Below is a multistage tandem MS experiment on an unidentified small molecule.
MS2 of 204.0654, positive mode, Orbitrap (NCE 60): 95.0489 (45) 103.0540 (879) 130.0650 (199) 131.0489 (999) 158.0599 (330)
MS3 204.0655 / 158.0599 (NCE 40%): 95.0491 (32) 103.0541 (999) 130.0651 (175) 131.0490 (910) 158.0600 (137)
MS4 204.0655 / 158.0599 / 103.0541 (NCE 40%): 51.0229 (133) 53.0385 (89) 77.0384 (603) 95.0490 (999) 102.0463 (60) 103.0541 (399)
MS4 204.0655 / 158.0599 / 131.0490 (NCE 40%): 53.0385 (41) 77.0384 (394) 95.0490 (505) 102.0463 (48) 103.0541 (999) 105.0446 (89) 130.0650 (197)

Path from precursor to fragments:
C11H10NO3+, minus CH2O2 gives C10H8NO+, minus C2HNO gives C8H7+
C11H10NO3+, minus CH2O2 gives C10H8NO+, minus CHN gives C9H7O+
Q: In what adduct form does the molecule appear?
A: [M+H]+
Q: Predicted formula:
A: C11H9NO3
Q: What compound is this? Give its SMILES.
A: c1(=O)[nH]c(CC(=O)O)cc2ccccc12
